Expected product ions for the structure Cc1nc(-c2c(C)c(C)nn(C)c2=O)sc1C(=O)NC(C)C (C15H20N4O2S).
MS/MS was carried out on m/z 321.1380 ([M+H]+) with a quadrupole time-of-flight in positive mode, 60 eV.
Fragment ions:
135.056 93 C7H7N2O+
136.022 163
138.038 176
164.017 105 C8H6NOS+
164.054 233
164.083 999
207.060 215
236.086 91 C11H14N3OS+
Collision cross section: 177.2
